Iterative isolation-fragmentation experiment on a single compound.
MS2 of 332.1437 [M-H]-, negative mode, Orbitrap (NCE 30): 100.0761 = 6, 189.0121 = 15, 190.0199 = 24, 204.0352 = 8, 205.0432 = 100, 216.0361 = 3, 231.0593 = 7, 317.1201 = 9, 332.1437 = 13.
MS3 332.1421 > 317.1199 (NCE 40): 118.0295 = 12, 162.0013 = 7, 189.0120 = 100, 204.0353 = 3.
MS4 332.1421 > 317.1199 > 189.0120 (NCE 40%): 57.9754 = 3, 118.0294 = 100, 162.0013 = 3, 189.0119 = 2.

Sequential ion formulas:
C17H22N3O2S- -(CH3)-> C16H19N3O2S- -(C7H14NO)-> C9H5N2OS-
1. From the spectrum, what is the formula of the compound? C17H23N3O2S
2. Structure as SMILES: COc1ccc(-c2cnc(SCCNC(=O)C(C)(C)C)[nH]2)cc1
